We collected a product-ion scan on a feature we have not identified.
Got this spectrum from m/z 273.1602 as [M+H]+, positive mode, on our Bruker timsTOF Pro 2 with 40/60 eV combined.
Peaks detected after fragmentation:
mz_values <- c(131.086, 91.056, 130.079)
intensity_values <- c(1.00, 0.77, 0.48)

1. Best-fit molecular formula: C16H20N2O2
2. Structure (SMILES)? O=C(NCc1ccc(C2CC2)cc1)C1CCCC(=O)N1
